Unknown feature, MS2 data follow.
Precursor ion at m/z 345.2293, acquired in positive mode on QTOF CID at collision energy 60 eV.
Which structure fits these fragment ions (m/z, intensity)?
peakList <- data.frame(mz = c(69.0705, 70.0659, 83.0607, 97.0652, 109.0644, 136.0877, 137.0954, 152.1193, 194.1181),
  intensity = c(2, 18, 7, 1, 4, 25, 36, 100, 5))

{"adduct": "[M+H]+", "formula": "C19H28N4O2", "smiles": "Cc1cc(NC(=O)C2CCCN2C(=O)C2CCCC2)nc(C(C)C)n1"}
